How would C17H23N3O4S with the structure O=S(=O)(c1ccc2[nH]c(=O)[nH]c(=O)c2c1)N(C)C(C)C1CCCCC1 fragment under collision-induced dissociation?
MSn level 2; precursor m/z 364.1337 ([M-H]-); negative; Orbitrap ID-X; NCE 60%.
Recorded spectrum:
41.998 / 4.3 CNO- | 121.016 / 10.8 | 136.027 / 5.5 | 160.027 / 100.0 C8H4N2O2- | 163.014 / 14.3 | 176.022 / 7.8
